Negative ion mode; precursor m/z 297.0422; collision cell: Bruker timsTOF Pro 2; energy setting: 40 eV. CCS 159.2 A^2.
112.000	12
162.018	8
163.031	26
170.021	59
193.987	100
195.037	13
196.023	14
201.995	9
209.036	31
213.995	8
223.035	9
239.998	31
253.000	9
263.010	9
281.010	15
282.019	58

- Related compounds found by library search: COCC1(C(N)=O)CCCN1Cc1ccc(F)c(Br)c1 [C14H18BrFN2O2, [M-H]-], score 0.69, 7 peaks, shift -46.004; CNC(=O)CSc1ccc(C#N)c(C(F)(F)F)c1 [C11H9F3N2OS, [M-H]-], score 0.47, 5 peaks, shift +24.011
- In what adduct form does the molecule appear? [M-H]-
- What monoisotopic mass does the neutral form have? 298.0500
- Elemental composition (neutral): C12H9F3N4S
- Formula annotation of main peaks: 282.019 C11H5F3N4S-; 281.010 C11H4F3N4S-; 239.998 C10H3F3N2S-; 213.995 C9H3F3NS-; 201.995 C8H3F3NS-; 193.987 C9H2F2NS-; 170.021 C8H3F3N-
- Compound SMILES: Cn1cnnc1CSc1ccc(C#N)c(C(F)(F)F)c1
